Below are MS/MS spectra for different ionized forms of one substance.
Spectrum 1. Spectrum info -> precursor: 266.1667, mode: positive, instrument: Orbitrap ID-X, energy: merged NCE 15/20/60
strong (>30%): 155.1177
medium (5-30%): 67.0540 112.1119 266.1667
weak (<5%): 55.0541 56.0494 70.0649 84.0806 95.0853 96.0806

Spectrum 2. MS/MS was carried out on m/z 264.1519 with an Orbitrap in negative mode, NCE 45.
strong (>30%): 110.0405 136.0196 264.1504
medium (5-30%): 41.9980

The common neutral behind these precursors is 265.1594 from 266.1667 as [M+H]+, 265.1592 from 264.1519 as [M-H]-.
{"formula": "C14H20FN3O", "fragments": "from the [M-H]- precursor, 110.0405 C6H5FN-; 41.9980 CNO-", "smiles": "NCCC1CCN(C(=O)Nc2cccc(F)c2)CC1"}
